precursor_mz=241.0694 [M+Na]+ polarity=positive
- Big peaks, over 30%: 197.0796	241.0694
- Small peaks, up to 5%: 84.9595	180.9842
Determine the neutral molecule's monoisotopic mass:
218.0804
Molecular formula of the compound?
C10H10N4O2
Major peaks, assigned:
197.0796 C9H10N4Na+
Which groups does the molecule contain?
carboxylic acid; pyrazole; pyrimidine
Annotated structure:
Cc1cnc(-c2ccn(C)n2)nc1C(=O)O
Which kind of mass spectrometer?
Orbitrap ID-X, MSn scans merged into one pseudo-MS2
CE:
stepped or merged NCE 20/30/40/60
